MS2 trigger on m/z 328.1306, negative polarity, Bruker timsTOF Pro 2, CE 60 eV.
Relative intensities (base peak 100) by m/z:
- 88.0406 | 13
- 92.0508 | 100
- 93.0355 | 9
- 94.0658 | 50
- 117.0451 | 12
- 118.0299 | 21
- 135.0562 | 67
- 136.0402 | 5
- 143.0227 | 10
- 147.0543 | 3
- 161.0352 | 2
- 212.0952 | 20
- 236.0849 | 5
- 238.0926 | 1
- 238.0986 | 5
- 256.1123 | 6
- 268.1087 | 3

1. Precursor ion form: [M-H]-
2. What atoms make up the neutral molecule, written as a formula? C17H19N3O4
3. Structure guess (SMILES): Cc1ccc(C(=O)Nc2ccc(C(=O)NCCC(=O)O)cc2)n1C
